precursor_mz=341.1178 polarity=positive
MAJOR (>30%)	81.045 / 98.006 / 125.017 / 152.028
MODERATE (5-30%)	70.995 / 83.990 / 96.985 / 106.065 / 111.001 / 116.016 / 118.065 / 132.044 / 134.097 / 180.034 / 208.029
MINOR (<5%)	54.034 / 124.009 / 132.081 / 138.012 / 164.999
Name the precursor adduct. [M+H]+. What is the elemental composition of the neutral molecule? C16H16N6OS. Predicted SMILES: Cn1nnc2c(SCC(=O)N3CCCc4ccccc43)ncnc21. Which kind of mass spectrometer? Orbitrap ID-X. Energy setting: NCE 60%.
